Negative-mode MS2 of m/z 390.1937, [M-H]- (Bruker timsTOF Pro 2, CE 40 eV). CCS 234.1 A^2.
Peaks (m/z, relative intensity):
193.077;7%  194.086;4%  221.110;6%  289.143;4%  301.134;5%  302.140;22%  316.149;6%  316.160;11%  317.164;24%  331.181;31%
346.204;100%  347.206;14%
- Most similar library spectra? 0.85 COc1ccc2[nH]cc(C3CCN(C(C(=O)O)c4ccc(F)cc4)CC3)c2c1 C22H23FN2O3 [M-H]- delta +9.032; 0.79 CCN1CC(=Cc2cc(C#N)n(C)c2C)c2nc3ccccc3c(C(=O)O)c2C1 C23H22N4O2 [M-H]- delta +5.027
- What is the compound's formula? C22H25N5O2
- Which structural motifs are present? carboxylic acid; tertiary amine; benzene ring; pyridine; imidazole
- Compound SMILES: CCN1CC(=Cc2cnc(N(C)C)n2C)c2nc3ccccc3c(C(=O)O)c2C1
